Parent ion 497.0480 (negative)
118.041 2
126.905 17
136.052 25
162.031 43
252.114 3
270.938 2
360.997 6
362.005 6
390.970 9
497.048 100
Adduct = [M-H]-
Neutral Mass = 498.0553
Formula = C22H19IN4O2
Precursor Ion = C22H18IN4O2-
Fragments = 390.970 C14H8IN4O2-; 362.005 C16H13INO-; 162.031 C7H4N3O2-; 136.052 C6H6N3O-; 126.905 I-
Diagnostic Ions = 126.905 = iodide
Rdbe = 15
Groups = amide, lactam, aniline nitrogen, benzene ring, pyridine
Smiles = c1c(I)ccc2c1C(=O)N(NC(=O)c1ccncc1)C(c1ccc(C)cc1C)N2
Name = N-(2-(2,4-dimethylphenyl)-6-iodo-4-oxo-1,4-dihydro-3(2H)-quinazolinyl)isonicotinamide
Instrument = Orbitrap ID-X
Collision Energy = NCE 20%
